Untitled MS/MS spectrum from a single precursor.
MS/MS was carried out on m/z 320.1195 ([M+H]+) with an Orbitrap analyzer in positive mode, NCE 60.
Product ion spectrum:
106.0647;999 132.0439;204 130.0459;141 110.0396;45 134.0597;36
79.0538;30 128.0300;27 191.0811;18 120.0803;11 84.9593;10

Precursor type [M+H]+; M(neutral) = 320.1195 - 1.0073 = 319.1122 Da.
Elemental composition C16H15F2N3O2 (-3.2 ppm, RDBE 10), picked from 27 formulas within 5 ppm.
Breaking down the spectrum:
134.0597 C8H8NO+, loss of C8H8F2N2O
132.0439 C8H6NO+, loss of C8H10F2N2O
130.0459 C6H6F2N+, loss of C10H10N2O2
110.0396 C6H5FN+, loss of C10H11FN2O2
106.0647 C7H8N+, loss of C9H8F2N2O2
79.0538 C6H7+, loss of C10H9F2N3O2
Fragment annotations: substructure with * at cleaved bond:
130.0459 *Nc1c(F)cccc1F
106.0647 *Cc1ccc(N*)cc1
79.0538 *c1ccc(*)cc1
Final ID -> CNC(=O)Cc1ccc(NC(=O)Nc2c(F)cccc2F)cc1 | C16H15F2N3O2
